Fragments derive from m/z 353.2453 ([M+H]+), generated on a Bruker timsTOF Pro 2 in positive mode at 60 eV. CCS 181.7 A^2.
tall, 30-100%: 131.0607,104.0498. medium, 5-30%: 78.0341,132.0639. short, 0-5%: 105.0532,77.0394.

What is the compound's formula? C20H28N6. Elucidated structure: CN(Cc1cnn2ccccc12)CC1CCCN(C)C1c1cnn(C)c1.
